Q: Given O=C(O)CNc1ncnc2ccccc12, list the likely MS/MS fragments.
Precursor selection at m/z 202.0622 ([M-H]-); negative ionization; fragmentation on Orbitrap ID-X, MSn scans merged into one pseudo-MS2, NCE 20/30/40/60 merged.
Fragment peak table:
Strong [30-100%] at m/z 142.041, 158.072.
Medium [5-30%] at m/z 131.061, 202.061.
Weak [0-5%] at m/z 102.035, 115.030, 129.046.
